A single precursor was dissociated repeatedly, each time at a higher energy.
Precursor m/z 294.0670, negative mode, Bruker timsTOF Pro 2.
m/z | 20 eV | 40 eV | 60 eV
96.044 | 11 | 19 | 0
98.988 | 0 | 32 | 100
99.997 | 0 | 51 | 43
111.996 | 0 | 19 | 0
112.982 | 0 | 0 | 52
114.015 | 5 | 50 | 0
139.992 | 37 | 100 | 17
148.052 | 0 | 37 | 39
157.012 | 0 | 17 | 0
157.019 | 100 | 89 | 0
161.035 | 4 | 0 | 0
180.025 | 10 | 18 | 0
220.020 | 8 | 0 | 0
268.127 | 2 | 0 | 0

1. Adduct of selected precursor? [M-H]-
2. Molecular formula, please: C11H13N5O3S
3. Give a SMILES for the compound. c1(SCC(=O)NC(=O)NC)nncn1Cc1ccco1
